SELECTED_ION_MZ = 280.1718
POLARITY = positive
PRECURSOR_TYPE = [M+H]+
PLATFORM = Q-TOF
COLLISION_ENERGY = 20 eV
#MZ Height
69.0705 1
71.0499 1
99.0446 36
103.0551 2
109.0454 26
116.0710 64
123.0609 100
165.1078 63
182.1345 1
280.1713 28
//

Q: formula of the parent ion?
C16H23FNO2+
Fragment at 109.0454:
C7H6F+
Diagnostic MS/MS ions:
109.0454 = fluorobenzyl
Chemical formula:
C16H22FNO2
Unsaturation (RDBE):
6
Which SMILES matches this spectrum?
CC(C)(C)C(NC(=O)C1CCOC1)c1cccc(F)c1
